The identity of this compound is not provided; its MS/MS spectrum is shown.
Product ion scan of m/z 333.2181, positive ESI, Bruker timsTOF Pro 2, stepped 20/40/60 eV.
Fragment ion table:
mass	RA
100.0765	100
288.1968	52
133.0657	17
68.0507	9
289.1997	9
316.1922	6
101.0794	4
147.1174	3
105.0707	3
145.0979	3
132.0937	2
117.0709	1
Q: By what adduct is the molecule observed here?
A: [M+H]+
Q: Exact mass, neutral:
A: 332.2100
Q: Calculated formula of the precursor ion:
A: C19H29N2O3+
Q: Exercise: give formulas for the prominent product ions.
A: 316.1922 C19H26NO3+; 288.1968 C18H26NO2+; 133.0657 C9H9O+; 100.0765 C5H10NO+; 68.0507 C4H6N+
Q: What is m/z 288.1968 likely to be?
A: C18H26NO2+
Q: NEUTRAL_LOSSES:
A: H3N (ammonia) to 316.1922; CH3NO (formamide (or NH3 + CO)) to 288.1968
Q: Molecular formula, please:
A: C19H28N2O3
Q: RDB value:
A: 7
Q: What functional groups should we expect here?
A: amide, methoxy, benzene ring, pyrrolidine
Q: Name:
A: (2S,4S)-1-[3-(4-tert-butylphenyl)propanoyl]-4-methoxypyrrolidine-2-carboxamide
Q: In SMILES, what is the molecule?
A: c1cc(C(C)(C)C)ccc1CCC(=O)N1CC(OC)CC1C(N)=O
